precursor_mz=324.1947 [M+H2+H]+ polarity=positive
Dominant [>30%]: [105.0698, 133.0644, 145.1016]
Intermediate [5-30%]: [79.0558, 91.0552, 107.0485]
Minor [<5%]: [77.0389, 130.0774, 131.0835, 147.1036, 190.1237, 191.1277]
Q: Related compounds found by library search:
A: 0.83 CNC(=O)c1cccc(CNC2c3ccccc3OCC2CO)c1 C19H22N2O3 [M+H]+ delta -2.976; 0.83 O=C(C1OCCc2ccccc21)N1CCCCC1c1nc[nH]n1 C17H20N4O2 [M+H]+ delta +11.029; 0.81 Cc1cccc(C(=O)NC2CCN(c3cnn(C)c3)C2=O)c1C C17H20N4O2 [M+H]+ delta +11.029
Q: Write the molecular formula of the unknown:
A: C21H23NO2
Q: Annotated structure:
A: O=C(Cc1ccc2c(c1)CCCC2)NC1CCOc2ccccc21
Q: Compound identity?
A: N-(3,4-dihydro-2H-1-benzopyran-4-yl)-2-(5,6,7,8-tetrahydronaphthalen-2-yl)acetamide
Q: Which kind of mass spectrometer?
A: Bruker timsTOF Pro 2
Q: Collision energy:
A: 40 eV
Q: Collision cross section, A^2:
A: 182.3
